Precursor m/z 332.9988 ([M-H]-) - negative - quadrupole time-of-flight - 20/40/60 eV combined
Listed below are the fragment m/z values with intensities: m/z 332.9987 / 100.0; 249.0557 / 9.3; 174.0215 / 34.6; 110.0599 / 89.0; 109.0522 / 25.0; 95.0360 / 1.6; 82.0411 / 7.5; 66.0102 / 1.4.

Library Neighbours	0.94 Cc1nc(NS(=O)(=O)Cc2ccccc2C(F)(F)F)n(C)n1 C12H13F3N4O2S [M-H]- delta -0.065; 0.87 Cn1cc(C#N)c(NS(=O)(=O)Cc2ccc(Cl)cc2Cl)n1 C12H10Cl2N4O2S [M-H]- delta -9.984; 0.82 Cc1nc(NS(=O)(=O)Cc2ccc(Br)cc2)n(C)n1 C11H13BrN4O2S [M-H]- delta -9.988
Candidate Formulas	C7H12F5O5PS (-0.7 ppm), C11H12Cl2N4O2S (+0.8 ppm), C9H2F4N6O4 (-3.9 ppm), C11H7N6O3PS (+6.8 ppm), C17H9ClF2OS (+9.0 ppm); 115 CHNOPSFCl formulas within 10 ppm
Formula	C11H12Cl2N4O2S
Fragments	109.0522 C4H5N4-; 82.0411 C3H4N3-
Name	1-(2,6-dichlorophenyl)-N-(1,3-dimethyl-1H-1,2,4-triazol-5-yl)methanesulfonamide
Smiles	Cc1nc(NS(=O)(=O)Cc2c(Cl)cccc2Cl)n(C)n1
